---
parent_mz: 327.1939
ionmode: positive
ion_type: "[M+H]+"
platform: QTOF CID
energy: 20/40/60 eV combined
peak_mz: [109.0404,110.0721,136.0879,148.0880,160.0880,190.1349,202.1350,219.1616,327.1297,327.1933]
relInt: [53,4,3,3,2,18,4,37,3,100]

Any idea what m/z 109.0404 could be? C5H5N2O+
Product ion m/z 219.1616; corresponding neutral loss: C5H4N2O
Elemental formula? C17H22N6O
What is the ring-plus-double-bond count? 10
Propose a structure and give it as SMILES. n1[nH]c(C(=O)N2CC(c3nc(C4CC4)n[nH]3)C(C3CC3)C2)cc1C
